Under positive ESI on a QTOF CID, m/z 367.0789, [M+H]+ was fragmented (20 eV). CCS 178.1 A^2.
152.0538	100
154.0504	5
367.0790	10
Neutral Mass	366.0708
Formula	C16H18N2O4S2
Fragments	152.0538 C8H10NS+
Smiles	Cc1csc(C2(NS(=O)(=O)c3cccc4c3OCCO4)CCC2)n1
